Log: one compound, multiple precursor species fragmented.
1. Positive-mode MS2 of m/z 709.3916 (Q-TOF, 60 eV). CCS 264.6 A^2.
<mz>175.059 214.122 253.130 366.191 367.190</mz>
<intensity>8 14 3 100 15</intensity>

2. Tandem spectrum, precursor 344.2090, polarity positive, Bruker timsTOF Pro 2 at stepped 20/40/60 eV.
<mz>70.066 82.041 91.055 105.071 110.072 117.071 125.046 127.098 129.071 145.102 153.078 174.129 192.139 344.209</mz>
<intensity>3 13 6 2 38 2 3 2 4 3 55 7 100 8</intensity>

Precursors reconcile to 343.2012 from 709.3916 as [2M+Na]+; 343.2017 from 344.2090 as [M+H]+.
1. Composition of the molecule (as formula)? C18H25N5O2
2. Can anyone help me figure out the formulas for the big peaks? from the [M+H]+ precursor, 192.139 C12H18NO+; 174.129 C12H16N+; 153.078 C6H9N4O+; 110.072 C5H8N3+; 82.041 C3H4N3+
3. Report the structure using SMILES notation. c1ccccc1C1CCN(C(=O)NCc2ncnn2CC)CC1CO
